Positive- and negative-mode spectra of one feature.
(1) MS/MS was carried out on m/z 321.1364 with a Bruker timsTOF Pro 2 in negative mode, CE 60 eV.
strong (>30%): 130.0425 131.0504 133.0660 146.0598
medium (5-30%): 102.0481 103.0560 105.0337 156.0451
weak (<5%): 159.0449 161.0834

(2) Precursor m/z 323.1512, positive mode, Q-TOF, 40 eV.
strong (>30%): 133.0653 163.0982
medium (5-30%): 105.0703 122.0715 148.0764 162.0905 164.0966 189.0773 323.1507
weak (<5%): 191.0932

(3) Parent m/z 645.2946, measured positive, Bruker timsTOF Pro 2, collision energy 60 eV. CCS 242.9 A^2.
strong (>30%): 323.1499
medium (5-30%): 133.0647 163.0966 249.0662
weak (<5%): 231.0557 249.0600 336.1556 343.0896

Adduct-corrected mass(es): 322.1437 from 321.1364 as [M-H]-, 322.1439 from 323.1512 as [M+H]+, 322.1437 from 645.2946 as [2M+H]+.
1. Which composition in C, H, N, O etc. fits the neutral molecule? C18H18N4O2
2. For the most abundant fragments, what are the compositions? from the [2M+H]+ precursor, 323.1499 C18H19N4O2+; 133.0647 C9H9O+
3. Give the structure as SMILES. Cc1nn(C)c2ncc(NC(=O)C3CCc4cccc(O)c43)cc12
4. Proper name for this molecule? N-{1,3-dimethyl-1H-pyrazolo[3,4-b]pyridin-5-yl}-7-hydroxy-2,3-dihydro-1H-indene-1-carboxamide
